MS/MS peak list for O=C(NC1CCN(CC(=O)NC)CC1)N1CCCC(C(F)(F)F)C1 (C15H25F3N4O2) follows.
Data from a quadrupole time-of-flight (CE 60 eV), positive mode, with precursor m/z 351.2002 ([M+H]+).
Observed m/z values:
(77.0199, 7); (96.0813, 12); (97.0452, 20)
(117.0515, 24); (137.0580, 10); (139.0872, 100)
(180.0640, 23); (249.1216, 5)
CCS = 179.8
